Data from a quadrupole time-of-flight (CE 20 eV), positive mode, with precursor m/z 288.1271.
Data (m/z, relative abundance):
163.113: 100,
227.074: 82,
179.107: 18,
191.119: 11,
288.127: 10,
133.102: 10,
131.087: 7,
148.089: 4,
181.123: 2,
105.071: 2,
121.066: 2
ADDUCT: [M+H]+
FORMULA: C13H21NO4S
SMILES: COc1cc(C)c(S(=O)(=O)NCCO)cc1C(C)C
NAME: N-(2-hydroxyethyl)-4-methoxy-2-methyl-5-(propan-2-yl)benzene-1-sulfonamide
